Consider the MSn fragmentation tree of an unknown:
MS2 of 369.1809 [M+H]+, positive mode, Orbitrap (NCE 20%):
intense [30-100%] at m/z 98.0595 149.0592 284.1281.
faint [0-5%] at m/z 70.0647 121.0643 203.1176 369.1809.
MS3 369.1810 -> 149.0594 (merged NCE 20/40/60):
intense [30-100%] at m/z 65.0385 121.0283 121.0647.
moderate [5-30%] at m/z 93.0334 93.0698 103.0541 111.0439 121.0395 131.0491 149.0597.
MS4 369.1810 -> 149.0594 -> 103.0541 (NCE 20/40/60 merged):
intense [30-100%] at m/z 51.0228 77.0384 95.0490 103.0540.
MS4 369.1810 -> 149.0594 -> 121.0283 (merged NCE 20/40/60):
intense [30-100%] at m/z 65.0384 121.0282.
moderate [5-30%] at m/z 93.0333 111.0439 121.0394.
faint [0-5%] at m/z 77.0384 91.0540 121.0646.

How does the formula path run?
C21H25N2O4+ -(C12H16N2O2)-> C9H9O2+ -(CH2O2)-> C8H7+
C21H25N2O4+ -(C12H16N2O2)-> C9H9O2+ -(C2H4)-> C7H5O2+
{"formula": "C21H24N2O4", "smiles": "CCOc1ccccc1C(=O)N(CN1CCCC1=O)c1ccccc1OC"}
